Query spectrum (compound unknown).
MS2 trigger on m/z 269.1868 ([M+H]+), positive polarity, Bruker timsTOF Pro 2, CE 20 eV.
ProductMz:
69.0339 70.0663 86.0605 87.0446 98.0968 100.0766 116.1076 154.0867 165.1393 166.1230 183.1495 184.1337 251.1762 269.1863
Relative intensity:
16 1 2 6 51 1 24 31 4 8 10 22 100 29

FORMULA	C14H24N2O3
SMILES	CN(CC1(O)CCC1)C(=O)CCCNC(=O)C1CC1
